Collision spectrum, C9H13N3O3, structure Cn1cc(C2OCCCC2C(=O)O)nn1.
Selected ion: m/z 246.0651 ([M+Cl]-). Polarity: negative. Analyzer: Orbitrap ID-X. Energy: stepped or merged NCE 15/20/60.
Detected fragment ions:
{54.0345  12 / 200.0712  33 / 210.0877  100 <C9H12N3O3->}
